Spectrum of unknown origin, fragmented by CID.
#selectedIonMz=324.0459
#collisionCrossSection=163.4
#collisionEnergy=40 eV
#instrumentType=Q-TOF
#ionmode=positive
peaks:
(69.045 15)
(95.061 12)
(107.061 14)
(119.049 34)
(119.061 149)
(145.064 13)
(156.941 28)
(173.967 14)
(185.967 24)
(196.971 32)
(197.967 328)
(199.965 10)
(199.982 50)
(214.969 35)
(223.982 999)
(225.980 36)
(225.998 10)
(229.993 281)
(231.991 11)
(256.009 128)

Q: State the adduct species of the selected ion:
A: [M+H]+
Q: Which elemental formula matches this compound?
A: C12H14BrN5O
Q: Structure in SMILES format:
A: COC1CC(c2ncc[nH]2)N(c2ncc(Br)cn2)C1
